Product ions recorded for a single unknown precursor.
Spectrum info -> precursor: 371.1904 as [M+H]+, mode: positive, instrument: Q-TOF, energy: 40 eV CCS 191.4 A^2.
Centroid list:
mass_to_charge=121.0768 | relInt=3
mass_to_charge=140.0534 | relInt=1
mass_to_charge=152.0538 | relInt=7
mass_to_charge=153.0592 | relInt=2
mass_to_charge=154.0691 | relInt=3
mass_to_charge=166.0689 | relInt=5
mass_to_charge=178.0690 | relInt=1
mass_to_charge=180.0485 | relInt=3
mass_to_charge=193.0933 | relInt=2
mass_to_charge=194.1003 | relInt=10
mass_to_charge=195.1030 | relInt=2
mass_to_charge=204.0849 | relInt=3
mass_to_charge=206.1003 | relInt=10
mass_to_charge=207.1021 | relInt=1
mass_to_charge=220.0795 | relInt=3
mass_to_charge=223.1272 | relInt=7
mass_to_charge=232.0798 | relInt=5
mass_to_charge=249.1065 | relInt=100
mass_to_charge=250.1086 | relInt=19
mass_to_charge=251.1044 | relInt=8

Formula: C20H26N4OS
Smiles: c1(NC)ccc(NC(=O)N2CCCC(c3nc4c(s3)CCCC4)C2)cc1
